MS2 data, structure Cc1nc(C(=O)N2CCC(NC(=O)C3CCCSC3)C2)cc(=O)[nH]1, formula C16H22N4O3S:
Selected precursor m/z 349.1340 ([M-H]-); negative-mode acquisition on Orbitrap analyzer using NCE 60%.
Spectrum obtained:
strong (>30%): 109.040 [C5H5N2O-] 204.077 [C10H10N3O2-] 101.043 [C5H9S-]
medium (5-30%): 68.014 [C3H2NO-] 41.998 [CNO-] 221.104 [C10H13N4O2-] 144.049 [C6H10NOS-] 98.061 [C5H8NO-]
